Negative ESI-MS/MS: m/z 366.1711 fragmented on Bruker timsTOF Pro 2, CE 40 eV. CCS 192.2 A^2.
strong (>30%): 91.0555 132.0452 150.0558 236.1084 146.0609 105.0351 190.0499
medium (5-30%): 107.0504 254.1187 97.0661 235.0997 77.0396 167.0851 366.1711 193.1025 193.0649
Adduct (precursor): [M-H]-. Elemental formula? C22H25NO4. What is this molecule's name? 3-{2-[2-(cyclopentyloxy)-2-phenylacetamido]ethyl}benzoic acid. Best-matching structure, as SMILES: O=C(O)c1cccc(CCNC(=O)C(OC2CCCC2)c2ccccc2)c1.
